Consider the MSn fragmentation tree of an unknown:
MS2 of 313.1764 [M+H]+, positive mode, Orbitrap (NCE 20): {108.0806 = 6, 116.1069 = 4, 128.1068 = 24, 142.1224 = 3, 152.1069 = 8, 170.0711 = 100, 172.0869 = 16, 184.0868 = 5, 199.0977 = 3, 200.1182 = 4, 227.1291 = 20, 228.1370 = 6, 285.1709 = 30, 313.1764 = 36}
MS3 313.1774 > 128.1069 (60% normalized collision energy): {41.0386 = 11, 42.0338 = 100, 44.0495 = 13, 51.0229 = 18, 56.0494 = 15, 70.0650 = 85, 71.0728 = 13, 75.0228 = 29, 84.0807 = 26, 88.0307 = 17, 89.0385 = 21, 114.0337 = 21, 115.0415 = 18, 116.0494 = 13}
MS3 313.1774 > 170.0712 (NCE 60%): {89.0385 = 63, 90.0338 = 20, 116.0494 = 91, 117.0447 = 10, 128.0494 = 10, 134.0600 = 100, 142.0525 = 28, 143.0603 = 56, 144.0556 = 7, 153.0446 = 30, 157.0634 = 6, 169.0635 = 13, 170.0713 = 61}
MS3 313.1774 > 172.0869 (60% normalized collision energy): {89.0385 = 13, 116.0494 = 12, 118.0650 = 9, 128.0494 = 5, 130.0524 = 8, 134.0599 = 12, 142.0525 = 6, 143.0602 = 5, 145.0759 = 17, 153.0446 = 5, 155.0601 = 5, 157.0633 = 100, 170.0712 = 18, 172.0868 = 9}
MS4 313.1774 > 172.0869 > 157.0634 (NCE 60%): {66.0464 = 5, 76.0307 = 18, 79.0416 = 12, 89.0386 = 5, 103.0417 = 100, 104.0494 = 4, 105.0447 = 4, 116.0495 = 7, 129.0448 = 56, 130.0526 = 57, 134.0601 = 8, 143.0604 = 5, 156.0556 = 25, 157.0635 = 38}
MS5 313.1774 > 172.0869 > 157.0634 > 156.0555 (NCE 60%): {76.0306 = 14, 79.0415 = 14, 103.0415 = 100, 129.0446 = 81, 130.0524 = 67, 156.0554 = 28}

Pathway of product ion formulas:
C16H21N6O+ -(C9H7N5)-> C7H14NO+
FORMULA	C16H20N6O
SMILES	CC1CN(Cc2cn(-c3ccc4nc[nH]c4c3)nn2)CC(C)O1
